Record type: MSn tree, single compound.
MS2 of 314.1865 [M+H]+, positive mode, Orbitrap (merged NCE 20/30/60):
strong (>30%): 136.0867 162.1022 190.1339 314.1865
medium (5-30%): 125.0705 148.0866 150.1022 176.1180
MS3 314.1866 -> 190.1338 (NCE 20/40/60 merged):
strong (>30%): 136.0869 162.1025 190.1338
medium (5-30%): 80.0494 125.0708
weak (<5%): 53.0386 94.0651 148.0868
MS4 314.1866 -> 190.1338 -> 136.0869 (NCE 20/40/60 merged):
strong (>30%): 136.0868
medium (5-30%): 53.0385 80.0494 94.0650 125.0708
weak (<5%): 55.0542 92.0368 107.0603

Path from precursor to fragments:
C18H24N3O2+ -(C7H8O2)-> C11H16N3+ -(C4H6)-> C7H10N3+
FORMULA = C18H23N3O2
NAME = 2-[4-(4-methoxyphenoxy)piperidin-1-yl]-4,5-dimethylpyrimidine
SMILES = COc1ccc(OC2CCN(c3ncc(C)c(C)n3)CC2)cc1
